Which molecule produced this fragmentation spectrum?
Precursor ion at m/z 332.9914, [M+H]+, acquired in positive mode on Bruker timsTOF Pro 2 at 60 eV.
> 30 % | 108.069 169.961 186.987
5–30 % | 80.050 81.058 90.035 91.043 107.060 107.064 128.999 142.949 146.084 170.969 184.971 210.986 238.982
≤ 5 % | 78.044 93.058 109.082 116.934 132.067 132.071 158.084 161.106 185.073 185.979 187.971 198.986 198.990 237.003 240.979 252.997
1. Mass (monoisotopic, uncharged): 331.9830
2. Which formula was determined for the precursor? C11H14BrN2O3S+
3. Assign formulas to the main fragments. 210.986 C8H8BrN2+, 186.987 C6H8BrN2+, 169.961 C6H5BrN+, 108.069 C6H8N2+, 107.060 C6H7N2+
4. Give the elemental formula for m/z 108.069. C6H8N2+
5. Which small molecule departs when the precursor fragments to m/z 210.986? C3H6O3S
6. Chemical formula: C11H13BrN2O3S
7. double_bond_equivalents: 6
8. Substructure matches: amide, pyridine, aryl bromide
9. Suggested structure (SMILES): c1(NC(=O)C2CCS(=O)(=O)C2)ncc(C)cc1Br
